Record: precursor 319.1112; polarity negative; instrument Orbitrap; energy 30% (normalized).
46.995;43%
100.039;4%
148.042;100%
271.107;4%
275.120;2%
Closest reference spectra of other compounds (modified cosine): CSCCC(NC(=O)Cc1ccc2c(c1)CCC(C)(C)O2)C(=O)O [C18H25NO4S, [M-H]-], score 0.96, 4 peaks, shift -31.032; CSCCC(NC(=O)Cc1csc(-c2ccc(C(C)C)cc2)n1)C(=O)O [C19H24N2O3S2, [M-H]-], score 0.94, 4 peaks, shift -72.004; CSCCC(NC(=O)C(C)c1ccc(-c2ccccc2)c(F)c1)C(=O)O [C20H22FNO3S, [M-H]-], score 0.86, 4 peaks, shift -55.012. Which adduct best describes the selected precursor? [M-H]-. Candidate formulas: C14H22FO5P (-1.3 ppm), C16H20N2O3S (-3.1 ppm), C16H17F5O (-4.6 ppm); 29 CHNOPSFCl formulas within 5 ppm. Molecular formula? C16H20N2O3S. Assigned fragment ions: 271.107 C15H15N2O3-; 148.042 C5H10NO2S-; 100.039 C4H6NO2-; 46.995 CH3S-. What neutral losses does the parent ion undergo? CH4S (methanethiol) to 271.107. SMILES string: CSCCC(NC(=O)Cc1c(C)[nH]c2ccccc12)C(=O)O.
